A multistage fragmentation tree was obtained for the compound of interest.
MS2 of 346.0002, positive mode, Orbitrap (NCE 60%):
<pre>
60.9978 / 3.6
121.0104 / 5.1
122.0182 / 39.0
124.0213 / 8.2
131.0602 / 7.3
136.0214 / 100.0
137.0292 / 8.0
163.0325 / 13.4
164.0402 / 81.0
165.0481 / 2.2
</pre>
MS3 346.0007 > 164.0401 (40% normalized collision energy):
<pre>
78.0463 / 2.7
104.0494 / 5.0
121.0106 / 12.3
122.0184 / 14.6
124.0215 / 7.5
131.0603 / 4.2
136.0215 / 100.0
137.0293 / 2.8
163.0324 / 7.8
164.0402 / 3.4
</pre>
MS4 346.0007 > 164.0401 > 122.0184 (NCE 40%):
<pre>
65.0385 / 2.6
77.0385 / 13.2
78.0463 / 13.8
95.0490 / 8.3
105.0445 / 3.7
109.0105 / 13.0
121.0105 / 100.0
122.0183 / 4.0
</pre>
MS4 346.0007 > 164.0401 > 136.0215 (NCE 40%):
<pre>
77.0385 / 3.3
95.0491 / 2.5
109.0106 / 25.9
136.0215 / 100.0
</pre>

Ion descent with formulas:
C15H13BrN3S+ -(C7H5BrN)-> C8H8N2S+ -(CH2N2)-> C7H6S+
C15H13BrN3S+ -(C7H5BrN)-> C8H8N2S+ -(CH2N)-> C7H6NS+
Q: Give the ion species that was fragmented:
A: [M+H]+
Q: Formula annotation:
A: C15H12BrN3S
Q: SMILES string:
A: Cn1c(=NN=Cc2ccc(Br)cc2)sc2ccccc21
